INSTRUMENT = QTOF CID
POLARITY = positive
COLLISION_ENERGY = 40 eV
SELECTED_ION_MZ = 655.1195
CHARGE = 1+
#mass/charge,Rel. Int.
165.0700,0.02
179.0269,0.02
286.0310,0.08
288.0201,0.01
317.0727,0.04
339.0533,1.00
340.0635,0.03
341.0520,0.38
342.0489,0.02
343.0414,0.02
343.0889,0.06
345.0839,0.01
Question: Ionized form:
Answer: [2M+Na]+
Question: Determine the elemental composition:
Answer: C13H17ClN2O3S
Question: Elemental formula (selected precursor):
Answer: C26H34Cl2N4NaO6S2+
Question: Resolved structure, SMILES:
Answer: CNS(=O)(=O)CC(=O)N1CCCC1c1ccccc1Cl
